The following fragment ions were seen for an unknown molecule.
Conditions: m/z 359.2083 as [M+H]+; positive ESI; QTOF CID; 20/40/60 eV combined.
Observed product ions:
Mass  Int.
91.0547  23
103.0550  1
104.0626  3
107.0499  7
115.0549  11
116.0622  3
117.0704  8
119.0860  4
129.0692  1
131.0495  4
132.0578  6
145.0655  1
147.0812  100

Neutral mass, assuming [M+H]+: 359.2083 - 1.0073 = 358.2010 Da.
We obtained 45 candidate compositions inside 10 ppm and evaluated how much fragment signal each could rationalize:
C12H26N10OS -0.4 ppm, 99%
C19H26N4O3 +1.5 ppm, 99%
C15H22N10O +9.0 ppm, 99%
While C19H26N4O3 and C15H22N10O explain an equal share of the peaks, the assignment goes to C19H26N4O3 (+1.5 ppm, RDBE 9).
Annotated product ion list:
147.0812 C10H11O+, loss of C9H16N4O2
132.0578 C7H6N3+, loss of C12H21NO3
131.0495 C9H7O+, loss of C10H20N4O2
119.0860 C9H11+, loss of C10H16N4O3
117.0704 C9H9+, loss of C10H18N4O3
115.0549 C9H7+, loss of C10H20N4O3
107.0499 C7H7O+, loss of C12H20N4O2
104.0626 C8H8+, loss of C11H19N4O3
91.0547 C7H7+, loss of C12H20N4O3; benzyl/tropylium
Fragments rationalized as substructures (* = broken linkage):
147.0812 *CC=Cc1ccccc1OC
131.0495 *C=Cc1ccccc1OC
119.0860 *CC=Cc1ccccc1*
117.0704 *CC=Cc1ccccc1*
Answer: C19H26N4O3, CCn1c(C2CC(OC)CN2CC=Cc2ccccc2OC)n[nH]c1=O
